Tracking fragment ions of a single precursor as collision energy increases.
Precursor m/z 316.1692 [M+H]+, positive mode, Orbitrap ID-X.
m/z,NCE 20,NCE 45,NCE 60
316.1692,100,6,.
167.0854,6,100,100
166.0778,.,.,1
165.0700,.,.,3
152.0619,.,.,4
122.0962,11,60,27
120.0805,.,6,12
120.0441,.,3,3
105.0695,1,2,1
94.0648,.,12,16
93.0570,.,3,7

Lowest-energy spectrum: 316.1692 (C22H22NO+) on top. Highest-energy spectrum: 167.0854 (C13H11+) on top.
{"fragments": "167.0854 C13H11+; 122.0962 C8H12N+; 120.0805 C8H10N+; 94.0648 C6H8N+", "formula": "C22H21NO", "smiles": "CCN(C(=O)Cc1ccc(-c2ccccc2)cc1)c1ccccc1"}
